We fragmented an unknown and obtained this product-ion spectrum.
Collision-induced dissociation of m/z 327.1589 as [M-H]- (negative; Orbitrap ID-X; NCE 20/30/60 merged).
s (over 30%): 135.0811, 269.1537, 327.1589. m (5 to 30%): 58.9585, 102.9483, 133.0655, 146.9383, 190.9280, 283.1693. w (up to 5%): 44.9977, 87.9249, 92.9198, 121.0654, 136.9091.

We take [M-H]-, so the intact neutral weighs 327.1589 + 1.0073 = 328.1662 Da.
My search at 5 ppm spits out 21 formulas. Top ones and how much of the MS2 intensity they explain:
C14H25N4O3P -0.8 ppm, 66%
C13H21FN6O3 +0.8 ppm, 66%
C15H25ClN4O2 -1.3 ppm, 66%
C12H28N2O6S -1.9 ppm, 46%
C20H24O4 -3.9 ppm, 69%
C20H24O4 is favoured by the fragmentation data (-3.9 ppm; RDBE 9).
Key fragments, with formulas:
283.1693 C19H23O2-, loss of carbon dioxide (CO2)
269.1537 C18H21O2-, loss of C2H2O2
135.0811 C9H11O-, loss of C11H12O3
133.0655 C9H9O-, loss of C11H14O3
Matched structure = Sobetirome, C20H24O4, Cc1cc(OCC(=O)O)cc(C)c1Cc1ccc(O)c(C(C)C)c1
